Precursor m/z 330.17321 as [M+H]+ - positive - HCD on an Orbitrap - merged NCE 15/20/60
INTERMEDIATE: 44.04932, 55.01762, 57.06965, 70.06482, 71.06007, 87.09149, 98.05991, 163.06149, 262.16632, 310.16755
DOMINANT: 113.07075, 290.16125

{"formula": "C14H21F2N5O2", "groups": "lactam; urea; piperazine; pyrazole", "smiles": "C1(=O)NCCN(C(=O)Nc2cnn(CC(C)C)c2C(F)F)C1C"}
